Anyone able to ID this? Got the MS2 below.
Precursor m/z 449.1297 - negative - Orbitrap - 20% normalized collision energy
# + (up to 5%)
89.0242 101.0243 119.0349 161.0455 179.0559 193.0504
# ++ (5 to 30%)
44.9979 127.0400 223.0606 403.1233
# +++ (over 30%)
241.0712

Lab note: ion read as [M+HCOO]-, so M = 449.1297 - 44.9982 = 404.1315 Da.
At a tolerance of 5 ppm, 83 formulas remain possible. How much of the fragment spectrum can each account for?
C18H23ClF2N2O4 +0.1 ppm, 100%
C17H24O11 -0.9 ppm, 100%
C12H21N8O6P -1.7 ppm, 100%
C16H19F3N4O5 +1.8 ppm, 100%
C13H21ClN8O5 -2.1 ppm, 100%
Result: C17H24O11 (-0.9 ppm, RDBE 6). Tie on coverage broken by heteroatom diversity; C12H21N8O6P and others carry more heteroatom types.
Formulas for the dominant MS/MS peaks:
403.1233 C17H23O11-, loss of formic acid from the adduct (CH2O2)
241.0712 C11H13O6-, loss of C7H12O7
223.0606 C11H11O5-, loss of C7H14O8
179.0559 C6H11O6-, loss of C12H14O7
127.0400 C6H7O3-, loss of C12H18O10
101.0243 C4H5O3-, loss of C14H20O10
89.0242 C3H5O3-, loss of C15H20O10
44.9979 CHO2-, loss of C17H24O11
Predicted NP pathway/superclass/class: Terpenoids / Monoterpenoids / Iridoids monoterpenoids
Verdict: Gardenoside, formula C17H24O11, SMILES O(C1OC(CO)C(O)C(O)C1O)C1OC=C(C(=O)OC)C2C=CC(O)(CO)C12.
